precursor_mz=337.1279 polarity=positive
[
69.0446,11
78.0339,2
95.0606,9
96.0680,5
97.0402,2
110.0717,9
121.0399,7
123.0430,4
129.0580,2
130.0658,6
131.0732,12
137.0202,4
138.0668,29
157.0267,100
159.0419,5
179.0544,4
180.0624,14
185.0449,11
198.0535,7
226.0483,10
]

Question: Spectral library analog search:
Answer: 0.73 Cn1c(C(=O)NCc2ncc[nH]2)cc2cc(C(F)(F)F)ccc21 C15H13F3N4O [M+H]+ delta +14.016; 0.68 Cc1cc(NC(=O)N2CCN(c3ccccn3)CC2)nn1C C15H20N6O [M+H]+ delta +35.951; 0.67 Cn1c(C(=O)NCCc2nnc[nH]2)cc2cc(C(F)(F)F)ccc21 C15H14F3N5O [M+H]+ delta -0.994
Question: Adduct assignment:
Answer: [M+H]+
Question: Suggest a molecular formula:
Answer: C16H15F3N4O
Question: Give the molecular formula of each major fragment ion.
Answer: 226.0483 C11H7F3NO+, 180.0624 C10H8F2N+, 138.0668 C6H8N3O+
Question: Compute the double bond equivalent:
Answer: 10
Question: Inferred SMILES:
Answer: Cc1n[nH]c(C)c1NC(=O)c1cc2cc(C(F)(F)F)ccc2n1C
Question: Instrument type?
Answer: Bruker timsTOF Pro 2
Question: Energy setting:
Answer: 60 eV
Question: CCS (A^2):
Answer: 188.5
